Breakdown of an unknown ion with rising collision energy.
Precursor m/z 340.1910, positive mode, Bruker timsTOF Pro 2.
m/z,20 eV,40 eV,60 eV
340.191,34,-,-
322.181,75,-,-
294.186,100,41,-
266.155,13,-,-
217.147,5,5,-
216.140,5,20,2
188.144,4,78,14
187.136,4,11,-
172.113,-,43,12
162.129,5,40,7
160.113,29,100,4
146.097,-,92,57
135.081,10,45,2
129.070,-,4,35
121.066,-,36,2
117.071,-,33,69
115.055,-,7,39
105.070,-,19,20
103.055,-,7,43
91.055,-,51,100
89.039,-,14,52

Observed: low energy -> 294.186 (C20H24NO+) base peak; high energy -> 91.055 (C7H7+) base peak.
Which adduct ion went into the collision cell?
[M+H]+
Can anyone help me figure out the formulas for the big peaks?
322.181 C21H24NO2+; 294.186 C20H24NO+; 266.155 C18H20NO+; 216.140 C14H18NO+; 188.144 C13H18N+; 187.136 C13H17N+; 172.113 C12H14N+; 162.129 C11H16N+
Molecular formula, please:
C21H25NO3
Deduced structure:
CC(Oc1cccc(CO)c1)C(=O)N1CCC(c2ccccc2)CC1
